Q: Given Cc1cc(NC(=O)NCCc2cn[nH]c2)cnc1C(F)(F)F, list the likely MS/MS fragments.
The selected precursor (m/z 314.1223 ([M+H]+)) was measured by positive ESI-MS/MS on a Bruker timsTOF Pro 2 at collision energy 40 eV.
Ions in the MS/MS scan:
strong (>30%): 183.037 [C8H5F2N2O+] 157.058 203.044 [C8H6F3N2O+]
medium (5-30%): 95.061 177.064 [C7H8F3N2+]
weak (<5%): 112.088 [C5H10N3+]
